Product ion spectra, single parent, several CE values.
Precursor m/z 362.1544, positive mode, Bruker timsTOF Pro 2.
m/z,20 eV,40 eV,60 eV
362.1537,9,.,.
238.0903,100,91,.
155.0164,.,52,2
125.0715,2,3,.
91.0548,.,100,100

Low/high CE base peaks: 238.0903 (C12H16NO2S+) / 91.0548 (C7H7+).
Which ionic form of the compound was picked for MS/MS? [M+H]+. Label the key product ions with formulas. 238.0903 C12H16NO2S+, 155.0164 C7H7O2S+, 91.0548 C7H7+. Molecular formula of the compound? C18H23N3O3S. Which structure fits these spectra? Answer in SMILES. Cc1cccc(S(=O)(=O)N2CCCCC2c2nnc(C3CCC3)o2)c1.
